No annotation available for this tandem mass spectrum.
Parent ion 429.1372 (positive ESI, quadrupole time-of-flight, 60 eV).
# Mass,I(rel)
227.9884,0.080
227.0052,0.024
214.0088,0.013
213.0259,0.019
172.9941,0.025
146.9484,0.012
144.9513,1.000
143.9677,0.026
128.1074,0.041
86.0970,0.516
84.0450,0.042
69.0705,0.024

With [M+H]+ as the ion type, we get M = 429.1372 - 1.0073 = 428.1299.
242 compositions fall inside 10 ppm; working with C18H25ClN4O4S (+3.3 ppm; RDBE 8).
Observed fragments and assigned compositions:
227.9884 C9H7ClNO2S+, loss of C9H19N3O2
144.9513 C5H2ClOS+, loss of C13H24N4O3
128.1074 C7H14NO+, loss of C11H12ClN3O3S
86.0970 C5H12N+, loss of C13H14ClN3O4S
84.0450 C4H6NO+, loss of C14H20ClN3O3S
Substructures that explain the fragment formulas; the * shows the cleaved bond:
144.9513 *C(=O)c1cc(Cl)cs1
128.1074 *C(NC(C)=O)C(C)(C)C
86.0970 *NC(*)C(C)(C)C
Assigned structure CC(=O)NC(C(=O)N1CC(CNC(=O)c2cc(Cl)cs2)(C(N)=O)C1)C(C)(C)C; molecular formula C18H25ClN4O4S.
